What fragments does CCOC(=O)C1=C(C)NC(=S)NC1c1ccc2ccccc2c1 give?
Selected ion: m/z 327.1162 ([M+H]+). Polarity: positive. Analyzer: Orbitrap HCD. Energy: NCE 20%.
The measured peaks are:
S [>30%] at m/z 77.017 [CH5N2S+], 222.092 [C15H12NO+], 223.076 [C15H11O2+], 251.107 [C17H15O2+], 327.116 [C18H19N2O2S+].
M [5-30%] at m/z 199.054 [C8H11N2O2S+], 205.065 [C15H9O+], 268.134 [C17H18NO2+], 281.075 [C16H13N2OS+].
W [<5%] at m/z 179.086 [C14H11+], 181.065, 194.097 [C14H12N+], 207.081 [C15H11O+], 264.048 [C16H10NOS+].
